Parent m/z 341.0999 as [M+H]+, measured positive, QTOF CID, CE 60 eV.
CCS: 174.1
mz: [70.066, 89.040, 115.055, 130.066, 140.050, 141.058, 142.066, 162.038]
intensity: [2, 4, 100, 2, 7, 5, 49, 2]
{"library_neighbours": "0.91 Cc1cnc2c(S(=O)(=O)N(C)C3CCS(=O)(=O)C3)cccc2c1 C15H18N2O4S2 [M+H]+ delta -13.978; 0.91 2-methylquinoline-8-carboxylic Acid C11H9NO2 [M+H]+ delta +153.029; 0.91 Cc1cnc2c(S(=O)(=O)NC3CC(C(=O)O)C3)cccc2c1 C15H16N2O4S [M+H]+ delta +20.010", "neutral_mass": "340.0915", "formula": "C15H20N2O3S2", "fragments": "142.066 C10H8N+, 140.050 C10H6N+", "smiles": "CSCC(C)(O)CNS(=O)(=O)c1cccc2cc(C)cnc12"}
